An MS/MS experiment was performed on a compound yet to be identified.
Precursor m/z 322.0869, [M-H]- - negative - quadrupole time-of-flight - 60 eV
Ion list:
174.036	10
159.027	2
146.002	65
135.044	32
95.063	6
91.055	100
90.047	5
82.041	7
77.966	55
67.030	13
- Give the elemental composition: C14H17N3O4S
- Structure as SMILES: CCn1nccc1S(=O)(=O)NCCc1ccc(C(=O)O)cc1
